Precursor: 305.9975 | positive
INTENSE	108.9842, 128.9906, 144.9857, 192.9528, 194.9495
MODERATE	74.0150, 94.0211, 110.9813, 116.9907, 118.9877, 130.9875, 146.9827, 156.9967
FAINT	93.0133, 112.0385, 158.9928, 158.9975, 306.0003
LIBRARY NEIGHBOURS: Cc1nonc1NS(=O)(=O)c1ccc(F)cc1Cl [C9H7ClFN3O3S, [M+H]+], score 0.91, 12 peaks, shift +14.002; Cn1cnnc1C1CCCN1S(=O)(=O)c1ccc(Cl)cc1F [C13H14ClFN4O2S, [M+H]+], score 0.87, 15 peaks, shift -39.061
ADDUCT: [M+H]+
NEUTRAL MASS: 304.9900
CANDIDATE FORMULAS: C9H8ClF4NO2S (+0.6 ppm), C13H5FNO5P (+4.2 ppm), C12H7ClF3NOS (+4.3 ppm), C10H10Cl2N3O2P (+4.8 ppm), C8H6ClFN5O3P (+7.0 ppm); 58 CHNOPSFCl formulas within 10 ppm
FORMULA: C9H8ClF4NO2S
SMILES: O=S(=O)(NCCC(F)(F)F)c1c(F)cccc1Cl
INSTRUMENT: Bruker timsTOF Pro 2
COLLISION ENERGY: stepped 20/40/60 eV
CCS: 150.5
